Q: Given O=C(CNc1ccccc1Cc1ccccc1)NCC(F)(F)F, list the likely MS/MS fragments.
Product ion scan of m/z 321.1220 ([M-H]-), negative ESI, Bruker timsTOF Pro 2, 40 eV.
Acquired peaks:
# +++ [over 30%]
65.999 [C3NO-], 86.005 [C3HFNO-], 192.082
# ++ [5 to 30%]
68.996 [CF3-], 78.017 [C2H2F2N-], 182.097 [C13H12N-], 194.098, 206.097 [C15H12N-]
CCS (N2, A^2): 173.8
